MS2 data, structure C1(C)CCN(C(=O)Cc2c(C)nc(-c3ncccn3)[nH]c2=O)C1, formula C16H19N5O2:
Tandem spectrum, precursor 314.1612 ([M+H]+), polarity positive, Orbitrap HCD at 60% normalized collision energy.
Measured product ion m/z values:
**+++ above 30% of base peak** 96.044; 55.018
**++ 5-30%** 201.077; 86.096; 42.034
**+ below 5%** 106.040; 68.049
